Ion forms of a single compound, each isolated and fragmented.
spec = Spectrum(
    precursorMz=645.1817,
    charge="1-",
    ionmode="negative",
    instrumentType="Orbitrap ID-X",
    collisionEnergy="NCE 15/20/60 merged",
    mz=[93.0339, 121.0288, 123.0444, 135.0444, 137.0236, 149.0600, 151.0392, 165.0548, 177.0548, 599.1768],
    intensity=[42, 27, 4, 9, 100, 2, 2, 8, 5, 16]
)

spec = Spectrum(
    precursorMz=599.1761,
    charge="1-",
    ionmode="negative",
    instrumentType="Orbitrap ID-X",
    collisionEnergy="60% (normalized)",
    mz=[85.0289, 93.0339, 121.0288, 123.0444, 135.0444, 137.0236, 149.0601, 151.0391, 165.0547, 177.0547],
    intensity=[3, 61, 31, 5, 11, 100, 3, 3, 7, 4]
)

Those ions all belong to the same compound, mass 600.1835 from 645.1817 as [M+HCOO]-; 600.1834 from 599.1761 as [M-H]-.
- Chemical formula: C30H32O13
- Interpreted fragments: from the [M-H]- precursor, 165.0547 C9H9O3-, 137.0236 C7H5O3-, 135.0444 C8H7O2-, 121.0288 C7H5O2-, 93.0339 C6H5O-
- Tentative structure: OC12CC3(C)OC(O1)C1(COC(=O)c4ccc(O)cc4)C2CC31OC1OC(COC(=O)c2ccccc2)C(O)C(O)C1O
- Can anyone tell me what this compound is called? Benzoyloxypaeoniflorin
